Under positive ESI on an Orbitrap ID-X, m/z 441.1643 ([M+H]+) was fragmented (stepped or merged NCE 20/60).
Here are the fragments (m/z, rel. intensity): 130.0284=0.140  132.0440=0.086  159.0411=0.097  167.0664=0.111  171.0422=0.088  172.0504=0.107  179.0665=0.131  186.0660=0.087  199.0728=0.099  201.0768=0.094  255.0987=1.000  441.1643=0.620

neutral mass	440.1572
fragments	255.0987 C12H11N6O+, 199.0728 C11H10F3+, 179.0665 C11H9F2+, 167.0664 C10H9F2+, 130.0284 C8H4NO+
formula	C22H19F3N6O
groups	aniline nitrogen; benzene ring; pyrrolidine; trifluoromethyl
smiles	Cn1c(-c2n[nH]c(=O)c3ccccc23)nnc1N1CCC(c2ccc(C(F)(F)F)cc2)C1
